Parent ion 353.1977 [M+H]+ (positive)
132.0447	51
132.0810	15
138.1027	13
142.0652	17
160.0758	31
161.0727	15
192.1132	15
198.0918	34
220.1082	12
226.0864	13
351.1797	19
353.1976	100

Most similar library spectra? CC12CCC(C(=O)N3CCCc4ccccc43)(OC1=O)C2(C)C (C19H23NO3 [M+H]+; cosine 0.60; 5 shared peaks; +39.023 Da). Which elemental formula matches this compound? C20H24N4O2. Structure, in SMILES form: Cc1c(C2C(C(=O)N3CCCc4ccccc43)CC(=O)N2C)cnn1C. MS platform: Bruker timsTOF Pro 2. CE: stepped 20/40/60 eV. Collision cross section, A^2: 192.2.
